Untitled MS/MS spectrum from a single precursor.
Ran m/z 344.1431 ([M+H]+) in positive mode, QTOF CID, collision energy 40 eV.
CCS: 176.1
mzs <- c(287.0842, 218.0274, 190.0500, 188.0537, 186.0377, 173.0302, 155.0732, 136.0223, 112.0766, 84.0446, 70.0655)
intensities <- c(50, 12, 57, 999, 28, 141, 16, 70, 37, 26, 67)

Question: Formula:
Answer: C18H21N3O2S
Question: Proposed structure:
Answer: CCN1CC(C(=O)N2CCCC2c2nc3ccccc3s2)CC1=O
